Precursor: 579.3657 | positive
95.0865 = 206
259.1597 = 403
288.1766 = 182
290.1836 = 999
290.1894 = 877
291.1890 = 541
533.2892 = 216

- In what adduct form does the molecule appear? [2M+H]+
- Which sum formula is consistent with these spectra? C16H23N3O2
- Which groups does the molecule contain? amide; tertiary amine; pyridine; piperidine; pyrrolidine
- Which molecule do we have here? 1-methyl-6-{7-methyl-2,7-diazaspiro[4.5]decane-2-carbonyl}-1,2-dihydropyridin-2-one
- What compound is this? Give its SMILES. CN1CCCC2(CCN(C(=O)c3cccc(=O)n3C)C2)C1
- MS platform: Bruker timsTOF Pro 2
- Energy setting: 60 eV
- CCS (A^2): 236.1
